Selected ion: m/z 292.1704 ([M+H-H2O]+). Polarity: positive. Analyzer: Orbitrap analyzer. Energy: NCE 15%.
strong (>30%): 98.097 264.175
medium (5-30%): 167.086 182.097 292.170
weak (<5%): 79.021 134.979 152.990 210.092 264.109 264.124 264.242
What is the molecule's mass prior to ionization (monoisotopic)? 309.1729. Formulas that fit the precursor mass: C13H23N7S (+0.4 ppm), C12H25ClFN5O (+1.7 ppm), C11H25FN5O2P (+2.3 ppm), C20H23NO2 (+2.6 ppm), C10H24FN7OS (-3.3 ppm); 11 CHNOPSFCl formulas within 5 ppm. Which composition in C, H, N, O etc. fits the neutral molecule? C20H23NO2. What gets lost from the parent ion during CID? CO (carbon monoxide) to 264.175. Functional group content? amide; alcohol; benzene ring. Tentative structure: O=C(NC1CCCCC1)C(O)(c1ccccc1)c1ccccc1. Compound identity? Benzenamine, N-cyclohexyl-alpha-hydroxy-alpha-phenyl-.
